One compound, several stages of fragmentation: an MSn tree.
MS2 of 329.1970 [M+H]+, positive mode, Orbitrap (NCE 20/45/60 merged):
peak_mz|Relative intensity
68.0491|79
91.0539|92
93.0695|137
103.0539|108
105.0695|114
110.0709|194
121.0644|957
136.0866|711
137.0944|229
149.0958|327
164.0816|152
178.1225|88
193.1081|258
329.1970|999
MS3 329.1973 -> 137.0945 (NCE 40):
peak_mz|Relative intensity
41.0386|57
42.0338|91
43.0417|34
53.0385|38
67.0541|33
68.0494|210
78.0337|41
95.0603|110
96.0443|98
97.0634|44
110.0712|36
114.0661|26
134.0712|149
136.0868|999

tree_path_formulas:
C18H25N4O2+ -(C11H14NO2)-> C7H11N3+
Provide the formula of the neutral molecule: C18H24N4O2
Report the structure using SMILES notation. CCOc1ccccc1CCNC(=O)C1CCc2nc(C)nn2C1
